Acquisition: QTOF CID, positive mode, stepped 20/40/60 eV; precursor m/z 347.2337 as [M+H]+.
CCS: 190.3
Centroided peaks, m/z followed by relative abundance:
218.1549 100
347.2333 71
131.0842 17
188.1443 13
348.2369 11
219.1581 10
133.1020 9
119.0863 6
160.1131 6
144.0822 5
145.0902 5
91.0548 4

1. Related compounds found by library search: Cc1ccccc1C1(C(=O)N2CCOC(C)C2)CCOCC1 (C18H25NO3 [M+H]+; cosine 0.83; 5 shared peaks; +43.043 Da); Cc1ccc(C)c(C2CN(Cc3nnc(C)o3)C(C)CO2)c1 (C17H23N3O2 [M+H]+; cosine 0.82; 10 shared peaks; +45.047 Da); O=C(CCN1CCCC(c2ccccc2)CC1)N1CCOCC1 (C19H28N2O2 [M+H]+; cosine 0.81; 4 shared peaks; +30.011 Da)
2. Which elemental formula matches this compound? C20H30N2O3
3. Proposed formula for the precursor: C20H31N2O3+
4. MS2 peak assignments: 218.1549 C14H20NO+; 188.1443 C13H18N+; 160.1131 C11H14N+; 145.0902 C10H11N+; 144.0822 C10H10N+; 133.1020 C10H13+; 131.0842 C10H11+; 119.0863 C9H11+
5. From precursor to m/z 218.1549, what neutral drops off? C6H11NO2
6. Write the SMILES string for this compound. Cc1ccc(C)c(C2CN(CCC(=O)N3CCOCC3)C(C)CO2)c1
7. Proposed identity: 3-[2-(2,5-dimethylphenyl)-5-methylmorpholin-4-yl]-1-(morpholin-4-yl)propan-1-one
